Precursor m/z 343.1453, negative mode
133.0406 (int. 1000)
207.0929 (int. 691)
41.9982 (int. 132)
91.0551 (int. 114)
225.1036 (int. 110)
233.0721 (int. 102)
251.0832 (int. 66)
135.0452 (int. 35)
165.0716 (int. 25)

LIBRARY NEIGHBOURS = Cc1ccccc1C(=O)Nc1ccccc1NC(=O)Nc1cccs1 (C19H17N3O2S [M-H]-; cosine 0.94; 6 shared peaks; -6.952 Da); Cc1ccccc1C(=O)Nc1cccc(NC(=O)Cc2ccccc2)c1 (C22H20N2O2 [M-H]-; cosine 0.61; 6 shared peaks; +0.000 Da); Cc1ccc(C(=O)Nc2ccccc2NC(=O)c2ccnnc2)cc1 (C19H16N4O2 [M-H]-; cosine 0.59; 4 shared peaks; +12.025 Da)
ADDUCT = [M-H]-
NEUTRAL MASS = 344.1525
CANDIDATE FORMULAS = C22H20N2O2 (+0.3 ppm), C16H26Cl2N4 (-2.5 ppm), C13H29ClN2O4S (-3.1 ppm), C13H26ClFN2O5 (+3.3 ppm); 30 CHNOPSFCl formulas within 5 ppm
FORMULA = C22H20N2O2
FRAGMENTS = 207.0929 C14H11N2-, 133.0406 C7H5N2O-, 41.9982 CNO-
DIAGNOSTIC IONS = 41.9982 = cyanate
GROUPS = amide, benzene ring
SMILES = Cc1ccccc1C(=O)Nc1ccccc1NC(=O)c1ccccc1C
INSTRUMENT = Orbitrap ID-X
COLLISION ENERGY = 60% (normalized)
